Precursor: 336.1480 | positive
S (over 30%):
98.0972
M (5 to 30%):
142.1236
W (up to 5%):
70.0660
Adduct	[M+H]+
Formula	C17H22ClN3O2
Smiles	N#Cc1ccc(NC(=O)CCN2CCCCC2CCO)cc1Cl
Instrument	Bruker timsTOF Pro 2
Collision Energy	40 eV
Ccs	187.7
